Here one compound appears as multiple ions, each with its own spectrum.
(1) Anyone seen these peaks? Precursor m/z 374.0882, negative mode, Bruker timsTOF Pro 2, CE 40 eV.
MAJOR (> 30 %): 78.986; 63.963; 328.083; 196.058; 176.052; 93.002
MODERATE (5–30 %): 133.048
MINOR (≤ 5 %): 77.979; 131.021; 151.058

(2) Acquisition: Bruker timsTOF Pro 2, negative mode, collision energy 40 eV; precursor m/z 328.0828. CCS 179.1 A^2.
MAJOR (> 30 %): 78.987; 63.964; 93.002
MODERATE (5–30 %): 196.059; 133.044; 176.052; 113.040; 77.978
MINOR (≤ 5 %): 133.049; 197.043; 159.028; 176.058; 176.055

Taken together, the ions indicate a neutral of 329.0900 from 374.0882 as [M+HCOO]-, 329.0901 from 328.0828 as [M-H]-.
- Best-fit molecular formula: C15H17F2NO3S
- Main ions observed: from the [M-H]- precursor, 196.059 C10H8F2NO-; 176.052 C10H7FNO-; 93.002 C2H5O2S-; 78.987 CH3O2S-; 63.964 O2S-
- SMILES: O=C(NC1CCCS(=O)(=O)C1)C1CC1c1cccc(F)c1F
- Identify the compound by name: 2-(2,3-difluorophenyl)-N-(1,1-dioxo-1lambda6-thian-3-yl)cyclopropane-1-carboxamide
